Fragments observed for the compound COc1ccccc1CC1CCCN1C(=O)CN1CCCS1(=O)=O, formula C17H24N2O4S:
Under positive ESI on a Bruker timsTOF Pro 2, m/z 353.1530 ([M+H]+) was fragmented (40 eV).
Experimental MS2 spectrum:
BEGIN PEAKS
(70.065 5) C4H8N+
(91.054 17) C7H7+
(93.070 5) C7H9+
(121.065 36) C8H9O+
(134.027 100) C4H8NO2S+
(136.023 5)
(175.112 6) C12H15O+
END PEAKS
